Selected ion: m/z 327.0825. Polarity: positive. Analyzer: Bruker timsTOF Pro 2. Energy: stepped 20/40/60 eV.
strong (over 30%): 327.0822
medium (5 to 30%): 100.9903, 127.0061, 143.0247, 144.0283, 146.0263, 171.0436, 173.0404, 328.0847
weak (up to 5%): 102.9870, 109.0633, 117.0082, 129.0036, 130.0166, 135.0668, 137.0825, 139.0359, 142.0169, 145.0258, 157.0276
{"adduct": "[M+H]+", "candidate_formulas": "C13H14N2O8 (+0.6 ppm), C14H13ClF2N4O (+1.9 ppm), C12H23O4PS2 (-7.1 ppm), C11H17ClF2N4OS (-8.4 ppm); 84 CHNOPSFCl formulas within 10 ppm", "formula": "C14H13ClF2N4O", "rdbe": "9", "smiles": "Nc1ncnc(N2CCOC(c3ccc(F)c(F)c3)C2)c1Cl"}
